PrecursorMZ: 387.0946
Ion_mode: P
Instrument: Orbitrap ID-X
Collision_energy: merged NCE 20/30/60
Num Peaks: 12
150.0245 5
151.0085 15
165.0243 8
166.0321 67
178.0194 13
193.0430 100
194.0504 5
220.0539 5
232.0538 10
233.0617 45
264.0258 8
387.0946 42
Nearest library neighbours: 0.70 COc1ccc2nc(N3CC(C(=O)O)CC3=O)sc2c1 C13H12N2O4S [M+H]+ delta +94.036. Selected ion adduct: [M+H]+. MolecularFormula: C18H18N4O2S2. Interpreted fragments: 264.0258 C11H10N3OS2+, 232.0538 C11H10N3OS+, 220.0539 C10H10N3OS+, 194.0504 C9H10N2OS+, 193.0430 C9H9N2OS+, 178.0194 C8H6N2OS+, 166.0321 C8H8NOS+, 165.0243 C8H7NOS+. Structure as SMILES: O(C)c1ccc2c(c1)SCC(NNC1=Nc3ccc(OC)cc3SC1)=N2.
